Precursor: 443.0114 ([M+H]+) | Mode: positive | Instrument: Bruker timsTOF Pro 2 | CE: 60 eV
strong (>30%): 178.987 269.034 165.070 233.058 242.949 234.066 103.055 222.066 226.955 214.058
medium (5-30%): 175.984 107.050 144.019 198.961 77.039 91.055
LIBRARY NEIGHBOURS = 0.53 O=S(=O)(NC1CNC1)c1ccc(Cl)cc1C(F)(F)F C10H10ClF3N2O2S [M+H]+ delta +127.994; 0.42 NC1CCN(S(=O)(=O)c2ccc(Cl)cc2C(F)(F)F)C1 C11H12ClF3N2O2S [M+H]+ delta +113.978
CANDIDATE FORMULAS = C11H20Cl2N2O8S2 (+0.7 ppm), C15H14ClF3N2O4S2 (+1.3 ppm), C21H7Cl2F3N4 (+9.4 ppm); 384 CHNOPSFCl formulas within 10 ppm
FORMULA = C15H14ClF3N2O4S2
FRAGMENTS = 198.961 C8H4ClO2S+; 77.039 C6H5+
GROUPS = sulfonamide, benzene ring, trifluoromethyl, aryl chloride
SMILES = NS(=O)(=O)c1ccc(CCNS(=O)(=O)c2ccc(Cl)cc2C(F)(F)F)cc1
NAME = 4-chloro-N-[2-(4-sulfamoylphenyl)ethyl]-2-(trifluoromethyl)benzene-1-sulfonamide
